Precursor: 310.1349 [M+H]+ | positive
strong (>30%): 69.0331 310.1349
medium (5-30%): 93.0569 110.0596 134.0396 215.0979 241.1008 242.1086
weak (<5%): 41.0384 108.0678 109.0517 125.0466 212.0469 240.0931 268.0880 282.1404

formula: C18H16FN3O
neutral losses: CO (carbon monoxide) to 282.1404
class: Imidazoles
groups: amide, benzene ring, pyridine, imidazole, aryl fluoride
smiles: Cc1ccn2c(NC(=O)C3CC3)c(-c3ccc(F)cc3)nc2c1
instrument: Orbitrap ID-X
collision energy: NCE 20/45/60 merged
